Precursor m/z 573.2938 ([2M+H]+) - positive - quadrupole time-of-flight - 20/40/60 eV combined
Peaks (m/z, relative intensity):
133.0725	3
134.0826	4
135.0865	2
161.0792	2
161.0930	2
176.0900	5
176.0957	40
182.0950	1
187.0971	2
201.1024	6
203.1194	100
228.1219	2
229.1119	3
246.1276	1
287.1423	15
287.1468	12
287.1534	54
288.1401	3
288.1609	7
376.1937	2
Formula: C15H18N4O2
Precursor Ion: C30H37N8O4+
Rdbe: 9
Smiles: CC(=O)N1CCc2cc(NC(C)c3nc(C)no3)ccc21
